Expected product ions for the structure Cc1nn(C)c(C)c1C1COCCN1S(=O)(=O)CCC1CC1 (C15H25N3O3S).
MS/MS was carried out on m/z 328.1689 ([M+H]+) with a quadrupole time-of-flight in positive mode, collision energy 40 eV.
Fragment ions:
82.0658[261], 84.0452[356], 111.0921[344], 121.0765[193], 122.0742[325], 136.0889[1000], 137.0998[851], 138.1035[464], 150.1036[297], 164.1190[217], 166.0979[541], 180.1137[822]
Collision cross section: 178.2
